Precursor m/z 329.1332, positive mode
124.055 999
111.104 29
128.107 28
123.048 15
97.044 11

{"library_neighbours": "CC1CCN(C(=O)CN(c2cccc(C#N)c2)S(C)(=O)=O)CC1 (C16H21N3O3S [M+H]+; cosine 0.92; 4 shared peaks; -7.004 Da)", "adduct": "[M+H]+", "formula": "C15H21FN2O3S", "precursor_ion": "C15H22FN2O3S+", "fragments": "124.055 C7H7FN+", "groups": "amide; aniline nitrogen; sulfonamide; benzene ring; piperidine; aryl fluoride", "smiles": "CC1CCN(C(=O)CN(c2cccc(F)c2)S(C)(=O)=O)CC1", "instrument": "Orbitrap ID-X", "collision_energy": "NCE 60"}
